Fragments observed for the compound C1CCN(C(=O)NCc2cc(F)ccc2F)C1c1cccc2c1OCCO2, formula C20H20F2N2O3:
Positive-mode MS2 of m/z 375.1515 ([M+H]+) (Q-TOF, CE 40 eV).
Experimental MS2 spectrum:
(70.0659 : 133)  (117.0703 : 65)  (127.0360 : 80)  (133.0653 : 39)  (145.0654 : 56)  (149.0603 : 64)  (163.0399 : 40)  (174.0685 : 124)  (189.0918 : 1000)
